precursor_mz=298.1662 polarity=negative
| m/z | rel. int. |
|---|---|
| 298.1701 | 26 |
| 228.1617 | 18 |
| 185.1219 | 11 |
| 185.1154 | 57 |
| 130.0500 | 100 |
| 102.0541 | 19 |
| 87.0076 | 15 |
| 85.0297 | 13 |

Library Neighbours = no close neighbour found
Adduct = [M-H]-
Formula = C15H25NO5
Fragments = 185.1154 C10H17O3-; 130.0500 C5H8NO3-; 102.0541 C4H8NO2-
Smiles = CCC(OC1CCCCC1)C(=O)N1CCOC(C(=O)O)C1
Instrument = Bruker timsTOF Pro 2
Collision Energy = 40 eV
Ccs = 170.3
